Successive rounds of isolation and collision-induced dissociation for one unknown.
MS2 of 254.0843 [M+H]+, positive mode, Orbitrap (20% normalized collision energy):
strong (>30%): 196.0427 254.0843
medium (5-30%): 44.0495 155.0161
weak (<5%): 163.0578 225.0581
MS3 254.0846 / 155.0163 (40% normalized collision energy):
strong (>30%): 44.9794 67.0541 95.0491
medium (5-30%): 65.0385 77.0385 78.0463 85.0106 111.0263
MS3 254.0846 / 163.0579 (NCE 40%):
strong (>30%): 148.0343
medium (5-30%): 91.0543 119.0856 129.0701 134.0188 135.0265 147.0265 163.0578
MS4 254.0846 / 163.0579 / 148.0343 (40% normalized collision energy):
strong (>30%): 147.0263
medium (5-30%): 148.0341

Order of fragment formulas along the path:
C12H16NO3S+, minus C5H9NO gives C7H7O2S+
C12H16NO3S+, minus C2H5NO3 gives C10H11S+, minus CH3 gives C9H8S+
{"formula": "C12H15NO3S", "smiles": "O=C(O)c1cc2c(s1)C1(CCNCC1)OCC2"}
